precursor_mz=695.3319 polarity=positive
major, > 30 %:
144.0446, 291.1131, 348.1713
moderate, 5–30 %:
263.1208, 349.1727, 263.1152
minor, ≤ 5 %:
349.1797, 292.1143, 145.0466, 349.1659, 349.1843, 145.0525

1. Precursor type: [2M+H]+
2. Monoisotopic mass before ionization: 347.1634
3. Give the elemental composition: C21H21N3O2
4. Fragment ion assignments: 348.1713 C21H22N3O2+, 291.1131 C18H15N2O2+, 144.0446 C9H6NO+
5. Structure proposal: O=C(NC(Cc1ccccc1)C(=O)NC1CC1)c1ccc2cc[nH]c2c1
6. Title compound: N-cyclopropyl-2-[(1H-indol-6-yl)formamido]-3-phenylpropanamide
7. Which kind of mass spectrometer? Bruker timsTOF Pro 2
8. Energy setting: stepped 20/40/60 eV
9. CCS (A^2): 264.0
